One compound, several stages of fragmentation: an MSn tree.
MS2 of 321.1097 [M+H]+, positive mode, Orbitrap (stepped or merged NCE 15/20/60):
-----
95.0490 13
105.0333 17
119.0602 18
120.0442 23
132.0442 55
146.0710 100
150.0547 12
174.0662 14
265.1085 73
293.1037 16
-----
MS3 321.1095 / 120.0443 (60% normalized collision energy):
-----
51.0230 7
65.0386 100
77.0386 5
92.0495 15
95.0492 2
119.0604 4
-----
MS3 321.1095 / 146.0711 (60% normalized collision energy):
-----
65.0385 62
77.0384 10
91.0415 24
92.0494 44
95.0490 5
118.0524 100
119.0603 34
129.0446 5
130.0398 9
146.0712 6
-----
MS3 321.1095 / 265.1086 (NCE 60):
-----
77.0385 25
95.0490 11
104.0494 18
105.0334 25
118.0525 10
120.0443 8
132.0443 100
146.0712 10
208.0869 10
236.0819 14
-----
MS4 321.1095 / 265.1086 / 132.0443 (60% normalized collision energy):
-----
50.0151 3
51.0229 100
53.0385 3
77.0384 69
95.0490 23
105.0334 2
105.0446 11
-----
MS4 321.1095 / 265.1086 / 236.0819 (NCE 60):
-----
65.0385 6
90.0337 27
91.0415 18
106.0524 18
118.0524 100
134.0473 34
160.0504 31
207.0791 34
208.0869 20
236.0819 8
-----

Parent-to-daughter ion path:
C16H13N6O2+, minus C8H5N3O2 gives C8H8N3+
C16H13N6O2+, minus CN2O gives C15H13N4O+, minus CH3N gives C14H10N3O+
FORMULA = C16H12N6O2
SMILES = O=C(Cn1nnc2ccccc2c1=O)Nc1nc2ccccc2[nH]1
NAME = N-(1H-benzimidazol-2-yl)-2-(4-oxo-1,2,3-benzotriazin-3(4H)-yl)acetamide
